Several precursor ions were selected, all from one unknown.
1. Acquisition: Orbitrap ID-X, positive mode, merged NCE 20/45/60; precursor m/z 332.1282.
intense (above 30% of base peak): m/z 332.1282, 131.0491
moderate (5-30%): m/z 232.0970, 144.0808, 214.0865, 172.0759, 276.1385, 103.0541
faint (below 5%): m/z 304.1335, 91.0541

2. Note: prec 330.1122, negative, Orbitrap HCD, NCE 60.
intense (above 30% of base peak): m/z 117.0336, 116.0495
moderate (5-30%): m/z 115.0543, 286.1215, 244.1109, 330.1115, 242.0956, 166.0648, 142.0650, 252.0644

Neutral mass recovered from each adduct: 331.1209 from 332.1282 as [M+H]+; 331.1195 from 330.1122 as [M-H]-.
{"formula": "C21H17NO3", "fragments": "from the [M+H]+ precursor, 276.1385 C19H18NO+; 214.0865 C13H12NO2+; 172.0759 C11H10NO+; 144.0808 C10H10N+; 131.0491 C9H7O+", "smiles": "O=C1CC(c2ccccc2)Cc2[nH]c(=O)c(-c3ccccc3)c(O)c21"}
